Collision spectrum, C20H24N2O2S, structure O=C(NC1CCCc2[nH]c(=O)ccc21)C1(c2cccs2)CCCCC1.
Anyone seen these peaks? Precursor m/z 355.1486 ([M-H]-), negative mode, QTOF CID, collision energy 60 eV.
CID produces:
strong (>30%): 146.0610 [C9H8NO-] 144.0455 [C9H6NO-]
medium (5-30%): 131.0367 [C8H5NO-]
weak (<5%): 131.0428 116.0502 [C8H6N-]
Ion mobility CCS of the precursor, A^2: 193.4
